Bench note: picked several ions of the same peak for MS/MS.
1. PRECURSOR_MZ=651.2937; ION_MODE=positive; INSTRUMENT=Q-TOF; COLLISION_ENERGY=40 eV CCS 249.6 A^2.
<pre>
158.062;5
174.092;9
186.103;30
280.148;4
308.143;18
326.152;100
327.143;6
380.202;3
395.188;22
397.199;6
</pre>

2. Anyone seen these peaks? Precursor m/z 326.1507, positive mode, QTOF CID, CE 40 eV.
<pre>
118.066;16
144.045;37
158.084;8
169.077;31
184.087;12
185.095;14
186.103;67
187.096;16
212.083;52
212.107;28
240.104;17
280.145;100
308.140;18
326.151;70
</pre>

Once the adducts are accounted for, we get 325.1432 from 651.2937 as [2M+H]+; 325.1434 from 326.1507 as [M+H]+.
1. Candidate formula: C18H19N3O3
2. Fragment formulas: from the [2M+H]+ precursor, 326.152 C18H20N3O3+, 186.103 C11H12N3+, 174.092 C11H12NO+, 158.062 C10H8NO+
3. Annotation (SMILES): Cc1nccc(-c2cccc(NC(=O)C3CCC(C(=O)O)C3)c2)n1
